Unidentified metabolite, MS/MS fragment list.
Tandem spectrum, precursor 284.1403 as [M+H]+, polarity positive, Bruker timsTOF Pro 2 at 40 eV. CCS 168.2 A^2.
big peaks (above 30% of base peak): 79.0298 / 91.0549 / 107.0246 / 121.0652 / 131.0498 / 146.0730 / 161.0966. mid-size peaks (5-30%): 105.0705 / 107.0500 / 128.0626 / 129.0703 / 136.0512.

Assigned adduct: [M+H]+. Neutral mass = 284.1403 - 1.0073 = 283.1330 Da.
Taking C16H17N3O2 from the 20 candidates at 10 ppm (+3.3 ppm error, RDBE 10).
Breaking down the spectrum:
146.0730 C8H8N3+, loss of C8H10O2
121.0652 C8H9O+, loss of C8H9N3O
107.0246 C5H3N2O+, loss of C11H15NO
91.0549 C7H7+, loss of C9H11N3O2; benzyl/tropylium
79.0298 C4H3N2+, loss of C12H15NO2
Bond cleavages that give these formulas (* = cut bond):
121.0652 *C(*)c1ccc(OC)cc1
107.0246 *C(=O)c1cnccn1
79.0298 *c1cnccn1
Everything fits COc1ccc(C2CCN(C(=O)c3cnccn3)C2)cc1, a C16H17N3O2 molecule.
